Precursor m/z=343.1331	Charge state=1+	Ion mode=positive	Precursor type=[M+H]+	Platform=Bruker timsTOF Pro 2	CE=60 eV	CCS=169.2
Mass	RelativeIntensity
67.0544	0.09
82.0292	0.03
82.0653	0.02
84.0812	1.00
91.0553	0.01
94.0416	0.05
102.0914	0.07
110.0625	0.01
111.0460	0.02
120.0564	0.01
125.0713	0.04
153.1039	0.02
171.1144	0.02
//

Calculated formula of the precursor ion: C15H23N2O5S+. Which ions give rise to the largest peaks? 102.0914 C5H12NO+; 84.0812 C5H10N+; 67.0544 C5H7+. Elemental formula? C15H22N2O5S. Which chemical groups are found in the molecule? alcohol, urea, benzene ring, piperidine. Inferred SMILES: CS(=O)(=O)c1ccc(OCCNC(=O)N2CCCC(O)C2)cc1.
